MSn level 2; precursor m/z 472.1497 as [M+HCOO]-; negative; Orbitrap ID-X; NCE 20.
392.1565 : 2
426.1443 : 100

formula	C18H23F6N3S
fragments	426.1443 C18H22F6N3S-
smiles	CN(C)C1CCCCC1NC(=S)NCc1cc(C(F)(F)F)cc(C(F)(F)F)c1
